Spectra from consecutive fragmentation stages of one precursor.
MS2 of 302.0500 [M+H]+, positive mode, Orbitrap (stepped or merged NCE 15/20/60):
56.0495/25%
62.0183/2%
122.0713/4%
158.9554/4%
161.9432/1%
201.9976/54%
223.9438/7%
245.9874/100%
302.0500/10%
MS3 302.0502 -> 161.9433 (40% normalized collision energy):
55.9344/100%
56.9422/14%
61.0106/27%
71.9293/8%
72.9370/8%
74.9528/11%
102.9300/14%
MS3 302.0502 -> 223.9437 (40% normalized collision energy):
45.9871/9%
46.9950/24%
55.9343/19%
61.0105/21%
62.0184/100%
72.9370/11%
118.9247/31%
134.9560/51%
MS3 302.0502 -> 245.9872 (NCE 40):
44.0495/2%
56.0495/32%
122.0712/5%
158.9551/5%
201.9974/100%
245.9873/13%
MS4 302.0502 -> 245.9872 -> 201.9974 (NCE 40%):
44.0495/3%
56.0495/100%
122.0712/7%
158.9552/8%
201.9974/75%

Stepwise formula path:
C11H17BrN3O2+ -(C4H14O)-> C7H3BrN3O+
C11H17BrN3O2+ -(C4H8)-> C7H9BrN3O2+ -(CO2)-> C6H9BrN3+
Which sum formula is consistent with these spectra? C11H16BrN3O2
Give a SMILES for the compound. CC(C)(C)OC(=O)N1CCn2c(Br)cnc2C1
